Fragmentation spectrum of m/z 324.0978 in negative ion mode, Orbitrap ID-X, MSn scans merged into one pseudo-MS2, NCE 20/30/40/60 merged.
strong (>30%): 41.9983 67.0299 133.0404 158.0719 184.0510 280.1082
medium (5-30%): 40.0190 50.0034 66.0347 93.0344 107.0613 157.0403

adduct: [M-H]-
formula: C17H15N3O4
fragments: 280.1082 C16H14N3O2-, 184.0510 C10H6N3O-, 158.0719 C9H8N3-, 93.0344 C6H5O-, 67.0299 C3H3N2-, 50.0034 C3N-, 41.9983 CNO-, 40.0190 C2H2N-
diagnostic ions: 41.9983 = cyanate
smiles: Cc1ccc(CC(=O)Nc2cccc(-n3ccc(C(=O)O)n3)c2)o1
